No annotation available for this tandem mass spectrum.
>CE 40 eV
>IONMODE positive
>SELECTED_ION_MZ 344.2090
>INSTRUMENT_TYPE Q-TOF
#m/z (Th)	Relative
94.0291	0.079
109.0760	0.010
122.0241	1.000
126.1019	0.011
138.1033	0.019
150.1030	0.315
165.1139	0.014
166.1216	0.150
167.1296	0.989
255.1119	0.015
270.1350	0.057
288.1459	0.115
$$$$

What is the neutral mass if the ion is [M+H]+? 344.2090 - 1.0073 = 343.2017 Da.
A 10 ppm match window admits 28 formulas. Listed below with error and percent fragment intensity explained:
C16H30N3O3P -2.2 ppm, 99%
C18H25N5O2 +2.6 ppm, 100%
C13H26ClN9 +5.1 ppm, 100%
Fragments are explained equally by C18H25N5O2 and C13H26ClN9; identified formula C18H25N5O2 (+2.6 ppm, RDBE 9).
Interpretation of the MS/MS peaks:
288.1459 C14H18N5O2+, loss of butene (C4H8)
167.1296 C8H15N4+, loss of C10H11NO2
150.1030 C8H12N3+, loss of C10H14N2O2
122.0241 C6H4NO2+, loss of C12H22N4
94.0291 C5H4NO+, loss of C13H22N4O
Parts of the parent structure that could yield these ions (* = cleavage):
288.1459 *Oc1ccc(C(=O)NCc2cc(C)nc(N(C)C)n2)cn1
167.1296 *NCc1cc(C)nc(N(C)C)n1
150.1030 *Cc1cc(C)nc(N(C)C)n1
122.0241 *Oc1ccc(C(*)=O)cn1
Thus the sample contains 6-(tert-butoxy)-N-{[2-(dimethylamino)-6-methylpyrimidin-4-yl]methyl}pyridine-3-carboxamide (C18H25N5O2), drawn as Cc1cc(CNC(=O)c2ccc(OC(C)(C)C)nc2)nc(N(C)C)n1.
